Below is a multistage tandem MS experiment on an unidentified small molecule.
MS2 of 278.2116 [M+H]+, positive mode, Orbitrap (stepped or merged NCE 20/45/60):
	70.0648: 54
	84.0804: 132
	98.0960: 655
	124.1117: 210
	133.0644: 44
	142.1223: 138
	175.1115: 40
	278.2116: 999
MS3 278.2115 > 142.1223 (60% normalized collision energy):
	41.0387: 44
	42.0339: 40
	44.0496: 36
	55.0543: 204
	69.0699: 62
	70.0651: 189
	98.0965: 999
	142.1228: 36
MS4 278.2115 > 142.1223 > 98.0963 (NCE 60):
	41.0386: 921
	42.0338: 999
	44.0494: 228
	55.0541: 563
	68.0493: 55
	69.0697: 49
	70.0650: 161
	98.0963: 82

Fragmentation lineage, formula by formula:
C17H28NO2+ -(C9H12O)-> C8H16NO+ -(C2H4O)-> C6H12N+
Determine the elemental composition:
C17H27NO2
Structure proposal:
CCCc1ccc(OCC(O)CN2CCCCC2)cc1
